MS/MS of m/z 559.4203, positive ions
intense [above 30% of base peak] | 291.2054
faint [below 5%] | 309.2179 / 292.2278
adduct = [2M+Na]+
formula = C15H28N2O2
instrument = Bruker timsTOF Pro 2
collision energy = 20 eV
ccs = 254.1
